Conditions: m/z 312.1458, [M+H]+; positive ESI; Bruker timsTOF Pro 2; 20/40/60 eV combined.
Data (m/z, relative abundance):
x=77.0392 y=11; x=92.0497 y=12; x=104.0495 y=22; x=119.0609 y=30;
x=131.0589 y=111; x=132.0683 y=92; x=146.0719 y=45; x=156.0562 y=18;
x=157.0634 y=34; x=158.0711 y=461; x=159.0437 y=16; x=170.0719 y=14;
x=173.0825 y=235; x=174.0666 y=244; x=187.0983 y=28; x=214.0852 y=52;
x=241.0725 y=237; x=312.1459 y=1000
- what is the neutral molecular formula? C16H17N5O2
- Which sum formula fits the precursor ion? C16H18N5O2+
- Output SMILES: Cc1cc(-c2noc(CC(=O)NCC3CC3)n2)cc2nc[nH]c12
